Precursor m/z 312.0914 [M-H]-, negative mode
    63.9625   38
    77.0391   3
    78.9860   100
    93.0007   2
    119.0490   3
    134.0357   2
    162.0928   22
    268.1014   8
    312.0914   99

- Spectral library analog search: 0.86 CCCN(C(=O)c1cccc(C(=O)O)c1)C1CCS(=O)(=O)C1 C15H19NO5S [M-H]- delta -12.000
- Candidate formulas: C14H19NO5S (+0.9 ppm), C7H14ClF2N9O (+2.8 ppm), C10H15N7O3S (+9.5 ppm); 46 CHNOPSFCl formulas within 10 ppm
- Candidate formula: C14H19NO5S
- Interpreted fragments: 268.1014 C13H18NO3S-; 162.0928 C10H12NO-; 78.9860 CH3O2S-; 77.0391 C6H5-; 63.9625 O2S-
- What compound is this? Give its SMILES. CC(C)N(CCS(C)(=O)=O)C(=O)c1ccc(C(=O)O)cc1
- Which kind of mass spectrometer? Bruker timsTOF Pro 2
- Which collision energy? stepped 20/40/60 eV
- Collision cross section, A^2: 178.7
